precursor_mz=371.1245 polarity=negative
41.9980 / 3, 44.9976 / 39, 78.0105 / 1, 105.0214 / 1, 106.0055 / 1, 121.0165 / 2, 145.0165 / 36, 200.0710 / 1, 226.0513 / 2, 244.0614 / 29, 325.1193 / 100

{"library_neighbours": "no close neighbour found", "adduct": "[M+HCOO]-", "neutral_mass": "326.1267", "formula": "C18H18N2O4", "precursor_ion": "C19H19N2O6-", "smiles": "CC(C)CNC(=O)c1ccc2c(c1)C(=O)N(Cc1ccco1)C2=O", "instrument": "Orbitrap ID-X", "collision_energy": "merged NCE 15/20/60"}
